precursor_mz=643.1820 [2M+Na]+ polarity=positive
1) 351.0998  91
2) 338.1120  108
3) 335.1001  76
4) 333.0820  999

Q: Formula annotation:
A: C17H14N2O4
Q: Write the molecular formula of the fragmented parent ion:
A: C34H28N4NaO8+
Q: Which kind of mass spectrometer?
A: Bruker timsTOF Pro 2
Q: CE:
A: 20 eV
Q: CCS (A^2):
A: 248.4
